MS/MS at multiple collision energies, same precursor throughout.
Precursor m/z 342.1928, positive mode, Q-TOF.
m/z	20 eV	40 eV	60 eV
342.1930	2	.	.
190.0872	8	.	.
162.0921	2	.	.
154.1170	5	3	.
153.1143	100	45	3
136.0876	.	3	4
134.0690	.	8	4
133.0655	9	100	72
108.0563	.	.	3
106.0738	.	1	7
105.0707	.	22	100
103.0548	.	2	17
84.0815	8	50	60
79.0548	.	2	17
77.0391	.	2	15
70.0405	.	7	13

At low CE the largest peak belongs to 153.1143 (C7H13N4+); by high CE, 105.0707 (C8H9+) is largest.
Adduct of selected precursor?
[M+H]+
Formula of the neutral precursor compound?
C18H23N5O2
SMILES:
Cc1cc(C)cc(C(=O)NCC(=O)N2CCCCC2c2nc[nH]n2)c1
